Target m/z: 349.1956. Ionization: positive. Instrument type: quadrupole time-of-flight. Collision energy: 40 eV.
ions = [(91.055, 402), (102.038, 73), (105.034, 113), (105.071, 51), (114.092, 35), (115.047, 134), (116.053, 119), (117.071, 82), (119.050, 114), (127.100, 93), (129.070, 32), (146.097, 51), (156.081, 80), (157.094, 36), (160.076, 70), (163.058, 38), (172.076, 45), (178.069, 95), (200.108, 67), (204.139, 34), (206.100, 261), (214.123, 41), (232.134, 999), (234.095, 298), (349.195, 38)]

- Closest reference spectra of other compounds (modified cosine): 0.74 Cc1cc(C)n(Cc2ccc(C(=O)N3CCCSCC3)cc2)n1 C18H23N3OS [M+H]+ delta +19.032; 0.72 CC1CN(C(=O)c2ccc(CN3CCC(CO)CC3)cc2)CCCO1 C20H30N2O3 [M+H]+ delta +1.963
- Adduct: [M+H]+
- What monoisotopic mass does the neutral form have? 348.1871
- Candidate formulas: C19H28N2O2S (+3.4 ppm), C11H24N8O5 (+3.9 ppm), C11H25ClN10O (-5.2 ppm), C18H27F3O3 (-8.3 ppm); 39 CHNOPSFCl formulas within 10 ppm
- Which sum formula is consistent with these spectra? C19H28N2O2S
- Main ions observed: 234.095 C13H16NOS+; 232.134 C14H18NO2+; 206.100 C12H16NS+; 115.047 C5H9NS+; 91.055 C7H7+
- Notable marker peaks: 105.034 = benzoyl; 91.055 = benzyl/tropylium
- Hydrogen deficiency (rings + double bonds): 7
- Inferred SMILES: O=C(c1ccc(CN2CCC(CO)CC2)cc1)N1CCCSCC1
